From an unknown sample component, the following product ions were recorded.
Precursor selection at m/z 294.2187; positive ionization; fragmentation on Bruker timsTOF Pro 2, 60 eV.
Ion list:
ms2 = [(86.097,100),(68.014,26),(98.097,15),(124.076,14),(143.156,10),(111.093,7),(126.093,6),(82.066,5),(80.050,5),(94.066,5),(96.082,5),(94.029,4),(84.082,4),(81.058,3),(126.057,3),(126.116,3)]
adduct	[M+H]+
neutral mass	293.2103
precursor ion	C16H28N3O2+
formula	C16H27N3O2
smiles	CCC(C)c1cc(C(=O)N2CC(C)N(CC)CC2C)on1
